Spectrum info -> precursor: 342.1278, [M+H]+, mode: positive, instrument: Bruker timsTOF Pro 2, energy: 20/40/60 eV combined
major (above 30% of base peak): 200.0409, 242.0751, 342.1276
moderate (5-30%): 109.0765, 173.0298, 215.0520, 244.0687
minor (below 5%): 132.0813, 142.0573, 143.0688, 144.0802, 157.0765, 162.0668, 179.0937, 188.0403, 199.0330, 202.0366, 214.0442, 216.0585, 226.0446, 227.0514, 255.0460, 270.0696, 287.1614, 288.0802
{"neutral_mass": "341.1198", "precursor_ion": "C18H20N3O2S+", "fragments": "288.0802 C14H14N3O2S+; 242.0751 C13H12N3S+; 216.0585 C11H10N3S+; 200.0409 C11H8N2S+; 132.0813 C9H10N+", "formula": "C18H19N3O2S", "rdbe": "11", "groups": "amide; benzene ring; imidazole; thiazole", "smiles": "CC(OCC1CC1)C(=O)Nc1ccc(-c2cn3ccsc3n2)cc1", "name": "2-(cyclopropylmethoxy)-N-(4-{imidazo[2,1-b][1,3]thiazol-6-yl}phenyl)propanamide"}
